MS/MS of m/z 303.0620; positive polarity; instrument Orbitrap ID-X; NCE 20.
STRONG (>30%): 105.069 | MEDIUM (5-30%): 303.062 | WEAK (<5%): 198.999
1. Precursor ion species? [M+H]+
2. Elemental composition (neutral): C15H14N2OS2
3. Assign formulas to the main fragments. 198.999 C7H7N2OS2+; 105.069 C8H9+
4. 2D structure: Cn1c(SCCc2ccccc2)nc2ccsc2c1=O
